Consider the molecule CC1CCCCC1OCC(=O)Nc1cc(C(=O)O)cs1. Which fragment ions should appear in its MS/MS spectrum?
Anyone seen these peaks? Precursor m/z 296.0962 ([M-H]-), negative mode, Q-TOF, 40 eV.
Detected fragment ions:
- over 30%: 218.119 / 194.119 / 98.007 [C4H4NS-]
- 5 to 30%: 252.107 [C13H18NO2S-] / 80.981 [C4HS-] / 155.005 [C6H5NO2S-] / 127.010 [C5H5NOS-] / 187.080 / 170.119 [C9H16NO2-] / 96.999 [C4H3NS-] / 122.025
- up to 5%: 211.080
